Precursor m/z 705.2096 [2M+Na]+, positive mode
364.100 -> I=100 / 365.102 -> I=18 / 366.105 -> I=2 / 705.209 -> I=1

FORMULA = C14H14F3N5O2
INSTRUMENT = Bruker timsTOF Pro 2
COLLISION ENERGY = 20 eV
CCS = 250.5
